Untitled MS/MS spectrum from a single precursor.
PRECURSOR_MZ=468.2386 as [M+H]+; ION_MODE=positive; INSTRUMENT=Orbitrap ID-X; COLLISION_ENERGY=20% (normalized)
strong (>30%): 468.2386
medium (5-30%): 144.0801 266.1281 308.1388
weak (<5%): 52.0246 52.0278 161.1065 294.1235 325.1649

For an [M+H]+ ion, the uncharged species has mass 468.2386 - 1.0073 = 467.2313 Da.
Note: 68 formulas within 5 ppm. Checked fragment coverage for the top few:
C23H30ClN9 +0.1 ppm, 91%
C25H33ClF3N3 -0.4 ppm, 94%
C23H29F4N5O +1.1 ppm, 91%
C28H29N5O2 -1.7 ppm, 94%
C19H31FN9O2P -2.0 ppm, 94%
Tie-break: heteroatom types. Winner C28H29N5O2 (-1.7 ppm, RDBE 17); runner-up C25H33ClF3N3 needs more element kinds.
The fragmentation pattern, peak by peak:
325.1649 C18H21N4O2+, loss of C10H9N
308.1388 C18H18N3O2+, loss of C10H12N2
266.1281 C16H16N3O+, loss of C12H14N2O
144.0801 C10H10N+, loss of C18H20N4O2
The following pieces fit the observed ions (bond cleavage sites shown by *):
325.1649 *NC(=O)CCc1c(OC)nc2c(c(C)nn2-c2ccccc2)c1C
308.1388 *C(=O)CCc1c(OC)nc2c(c(C)nn2-c2ccccc2)c1C
266.1281 *Cc1c(OC)nc2c(c(C)nn2-c2ccccc2)c1C
144.0801 *CCc1c[nH]c2ccccc12
Name: N-[2-(1H-INDOL-3-YL)ETHYL]-3-{6-METHOXY-3,4-DIMETHYL-1-PHENYL-1H-PYRAZOLO[3,4-B]PYRIDIN-5-YL}PROPANAMIDE; Formula: C28H29N5O2; SMILES: COc1nc2c(c(C)nn2-c2ccccc2)c(C)c1CCC(=O)NCCc1c[nH]c2ccccc12
